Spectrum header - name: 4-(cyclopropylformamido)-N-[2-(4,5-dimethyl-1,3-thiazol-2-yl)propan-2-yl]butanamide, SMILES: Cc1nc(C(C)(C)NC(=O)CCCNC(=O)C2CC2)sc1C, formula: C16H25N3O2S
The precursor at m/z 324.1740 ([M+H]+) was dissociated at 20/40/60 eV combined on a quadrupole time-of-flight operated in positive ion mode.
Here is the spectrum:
(87.0265,8)  (114.0376,3)[C5H8NS+]  (154.0689,100)[C8H12NS+]  (156.0655,5)  (171.1133,3)[C8H15N2O2+]  (324.1744,7)[C16H26N3O2S+]
